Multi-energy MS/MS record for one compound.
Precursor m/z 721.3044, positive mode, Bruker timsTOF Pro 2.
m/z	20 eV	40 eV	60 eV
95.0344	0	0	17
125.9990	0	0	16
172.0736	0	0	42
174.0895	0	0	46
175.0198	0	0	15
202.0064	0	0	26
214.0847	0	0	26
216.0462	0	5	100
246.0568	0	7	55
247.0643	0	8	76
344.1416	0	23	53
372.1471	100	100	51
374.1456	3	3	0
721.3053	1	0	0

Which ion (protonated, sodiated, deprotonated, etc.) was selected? [2M+Na]+. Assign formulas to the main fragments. 216.0462 C10H11NNaOS+; 174.0895 C9H13NNaO+; 172.0736 C9H11NNaO+; 125.9990 C3H5NNaOS+. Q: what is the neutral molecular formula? C16H23N5O2S. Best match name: N-[(2-methoxyphenyl)methyl]-N-methyl-2-{[1-(2-methylpropyl)-1H-1,2,3,4-tetrazol-5-yl]sulfanyl}acetamide. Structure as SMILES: COc1ccccc1CN(C)C(=O)CSc1nnnn1CC(C)C.
